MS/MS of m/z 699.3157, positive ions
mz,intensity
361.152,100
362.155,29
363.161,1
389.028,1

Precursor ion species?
[2M+Na]+
Formula:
C20H22N2O3
Instrument:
Bruker timsTOF Pro 2
Which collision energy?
40 eV
Collision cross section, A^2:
267.8
